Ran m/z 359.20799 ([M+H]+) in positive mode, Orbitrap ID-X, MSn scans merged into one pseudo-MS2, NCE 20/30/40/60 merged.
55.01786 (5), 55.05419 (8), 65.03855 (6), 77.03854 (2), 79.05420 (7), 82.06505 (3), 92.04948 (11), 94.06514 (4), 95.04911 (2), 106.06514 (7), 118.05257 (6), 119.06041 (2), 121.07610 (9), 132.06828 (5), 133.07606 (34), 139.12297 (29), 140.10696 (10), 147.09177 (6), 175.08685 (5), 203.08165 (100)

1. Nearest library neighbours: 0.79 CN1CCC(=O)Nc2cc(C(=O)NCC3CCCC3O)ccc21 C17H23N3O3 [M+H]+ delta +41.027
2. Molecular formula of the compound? C19H26N4O3
3. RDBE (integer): 9
4. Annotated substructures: amide; lactam; aniline nitrogen; benzene ring
5. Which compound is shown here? 1-methyl-4-oxo-N-[2-(2-oxopiperidin-1-yl)propyl]-2,3,4,5-tetrahydro-1H-1,5-benzodiazepine-7-carboxamide
6. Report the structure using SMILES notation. CC(CNC(=O)c1ccc2c(c1)NC(=O)CCN2C)N1CCCCC1=O
